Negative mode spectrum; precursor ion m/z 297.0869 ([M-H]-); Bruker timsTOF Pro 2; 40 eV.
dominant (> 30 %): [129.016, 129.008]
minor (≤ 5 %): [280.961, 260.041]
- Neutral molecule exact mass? 298.0929
- State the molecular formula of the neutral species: C14H13F3N2O2
- In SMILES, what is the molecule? OC(CNc1cccc(F)n1)COc1ccc(F)c(F)c1
